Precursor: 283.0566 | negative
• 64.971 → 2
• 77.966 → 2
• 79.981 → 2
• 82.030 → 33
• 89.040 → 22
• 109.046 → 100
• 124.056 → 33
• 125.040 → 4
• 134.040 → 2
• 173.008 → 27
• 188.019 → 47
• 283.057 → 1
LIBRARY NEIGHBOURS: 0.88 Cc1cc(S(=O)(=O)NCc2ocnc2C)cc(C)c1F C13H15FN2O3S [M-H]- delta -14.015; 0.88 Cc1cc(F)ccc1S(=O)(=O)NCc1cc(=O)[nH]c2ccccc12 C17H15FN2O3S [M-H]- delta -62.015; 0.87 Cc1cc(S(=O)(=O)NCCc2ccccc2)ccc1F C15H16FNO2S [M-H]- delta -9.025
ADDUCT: [M-H]-
NEUTRAL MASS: 284.0631
FORMULA: C12H13FN2O3S
PRECURSOR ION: C12H12FN2O3S-
FRAGMENTS: 188.019 C7H7FNO2S-, 173.008 C7H6FO2S-, 109.046 C7H6F-, 89.040 C7H5-, 82.030 C4H4NO-
SMILES: Cc1ncoc1CNS(=O)(=O)c1cccc(F)c1C
NAME: 3-fluoro-2-methyl-N-[(4-methyl-1,3-oxazol-5-yl)methyl]benzene-1-sulfonamide
INSTRUMENT: Bruker timsTOF Pro 2
COLLISION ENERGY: 40 eV
CCS: 158.2
